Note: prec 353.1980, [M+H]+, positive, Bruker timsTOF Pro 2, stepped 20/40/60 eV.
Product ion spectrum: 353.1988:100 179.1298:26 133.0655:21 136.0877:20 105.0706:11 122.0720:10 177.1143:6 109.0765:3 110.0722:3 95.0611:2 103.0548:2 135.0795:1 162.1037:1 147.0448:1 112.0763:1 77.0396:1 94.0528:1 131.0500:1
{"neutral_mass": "352.1899", "precursor_ion": "C20H25N4O2+", "fragments": "179.1298 C9H15N4+, 177.1143 C9H13N4+, 136.0877 C7H10N3+, 133.0655 C9H9O+, 122.0720 C6H8N3+, 105.0706 C8H9+", "formula": "C20H24N4O2", "rdbe": "11", "groups": "amide; aniline nitrogen; benzene ring; piperazine; pyrimidine", "smiles": "Cc1nccc(N2CCN(C(=O)CC3CCOc4ccccc43)CC2)n1"}
